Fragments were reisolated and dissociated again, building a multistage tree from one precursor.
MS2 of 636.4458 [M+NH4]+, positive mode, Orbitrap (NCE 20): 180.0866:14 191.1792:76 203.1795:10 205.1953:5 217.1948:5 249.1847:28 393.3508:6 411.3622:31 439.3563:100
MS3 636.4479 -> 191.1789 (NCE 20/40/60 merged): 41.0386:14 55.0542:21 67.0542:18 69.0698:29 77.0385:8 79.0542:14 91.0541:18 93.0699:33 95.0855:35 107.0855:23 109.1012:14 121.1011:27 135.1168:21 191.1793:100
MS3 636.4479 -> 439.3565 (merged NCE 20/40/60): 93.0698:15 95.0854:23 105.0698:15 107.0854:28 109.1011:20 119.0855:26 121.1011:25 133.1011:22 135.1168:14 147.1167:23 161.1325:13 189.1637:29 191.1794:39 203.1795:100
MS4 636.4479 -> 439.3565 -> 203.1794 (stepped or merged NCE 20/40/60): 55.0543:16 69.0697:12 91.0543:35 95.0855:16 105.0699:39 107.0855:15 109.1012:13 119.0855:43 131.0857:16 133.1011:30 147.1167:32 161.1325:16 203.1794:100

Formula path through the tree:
C36H62NO8+ -(C22H39NO8)-> C14H23+
C36H62NO8+ -(C6H15NO6)-> C30H47O2+ -(C15H24O2)-> C15H23+
Q: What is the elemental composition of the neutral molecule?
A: C36H58O8
Q: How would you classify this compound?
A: Lipids and lipid-like molecules > Prenol lipids
Q: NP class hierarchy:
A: Terpenoids; Triterpenoids; Oleanane triterpenoids
Q: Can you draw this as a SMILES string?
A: CC1(C)CCC2(C(=O)OC3OC(CO)C(O)C(O)C3O)CCC3(C)C(=CCC4C5(C)CCC(O)C(C)(C)C5CCC43C)C2C1
